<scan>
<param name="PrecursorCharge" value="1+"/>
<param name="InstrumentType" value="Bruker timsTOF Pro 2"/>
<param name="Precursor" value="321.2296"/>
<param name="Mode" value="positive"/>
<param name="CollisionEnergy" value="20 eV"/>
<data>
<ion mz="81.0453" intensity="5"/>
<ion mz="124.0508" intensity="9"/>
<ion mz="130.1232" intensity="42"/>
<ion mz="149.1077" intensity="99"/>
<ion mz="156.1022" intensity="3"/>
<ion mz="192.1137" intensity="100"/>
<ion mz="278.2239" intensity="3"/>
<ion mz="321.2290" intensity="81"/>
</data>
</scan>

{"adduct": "[M+H]+", "formula": "C17H28N4O2", "smiles": "CCC1(C)CN(C(=O)NCc2ccn(C3CCCC3)n2)CCO1", "name": "N-[(1-cyclopentyl-1H-pyrazol-3-yl)methyl]-2-ethyl-2-methylmorpholine-4-carboxamide"}
